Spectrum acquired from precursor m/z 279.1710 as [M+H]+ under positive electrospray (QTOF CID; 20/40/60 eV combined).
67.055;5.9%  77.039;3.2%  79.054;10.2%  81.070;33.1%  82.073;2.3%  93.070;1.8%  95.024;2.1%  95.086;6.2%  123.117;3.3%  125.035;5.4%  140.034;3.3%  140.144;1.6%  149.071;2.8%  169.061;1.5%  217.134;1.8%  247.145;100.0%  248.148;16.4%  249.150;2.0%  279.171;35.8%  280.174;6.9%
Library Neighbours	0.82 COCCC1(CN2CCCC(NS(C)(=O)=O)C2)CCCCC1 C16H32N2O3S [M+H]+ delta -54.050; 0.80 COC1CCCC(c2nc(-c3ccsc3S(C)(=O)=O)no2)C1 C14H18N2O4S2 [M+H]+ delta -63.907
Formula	C15H22N2O3
Groups	amide, methoxy, pyrrolidine
Smiles	COCc1nocc1C(=O)N1CCCC1C1CCCC1
